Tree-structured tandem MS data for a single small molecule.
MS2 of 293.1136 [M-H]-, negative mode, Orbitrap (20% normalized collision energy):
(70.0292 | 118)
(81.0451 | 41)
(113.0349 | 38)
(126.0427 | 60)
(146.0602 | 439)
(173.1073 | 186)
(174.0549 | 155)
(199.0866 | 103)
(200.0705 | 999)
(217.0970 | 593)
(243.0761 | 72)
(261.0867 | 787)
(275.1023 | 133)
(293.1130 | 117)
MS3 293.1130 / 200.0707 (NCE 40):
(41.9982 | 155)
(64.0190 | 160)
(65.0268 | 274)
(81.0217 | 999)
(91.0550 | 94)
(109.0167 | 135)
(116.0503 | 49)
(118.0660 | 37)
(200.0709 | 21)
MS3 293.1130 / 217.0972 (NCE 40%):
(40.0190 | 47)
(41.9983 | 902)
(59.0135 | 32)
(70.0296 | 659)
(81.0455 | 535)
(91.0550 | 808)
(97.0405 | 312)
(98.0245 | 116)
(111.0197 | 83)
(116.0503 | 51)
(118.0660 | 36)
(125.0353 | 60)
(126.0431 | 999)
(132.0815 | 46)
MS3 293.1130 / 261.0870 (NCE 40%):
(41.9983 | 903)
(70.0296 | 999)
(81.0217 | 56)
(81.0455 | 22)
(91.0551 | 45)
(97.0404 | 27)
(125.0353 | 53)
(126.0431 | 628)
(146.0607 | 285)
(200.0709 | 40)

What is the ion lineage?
C14H17N2O5-, minus C2H7NO3 gives C12H10NO2-
C14H17N2O5-, minus C2H4O3 gives C12H13N2O2-
C14H17N2O5-, minus CH4O gives C13H13N2O4-
{"formula": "C14H18N2O5", "name": "aspartame", "smiles": "COC(=O)C(Cc1ccccc1)NC(=O)C(N)CC(=O)O"}
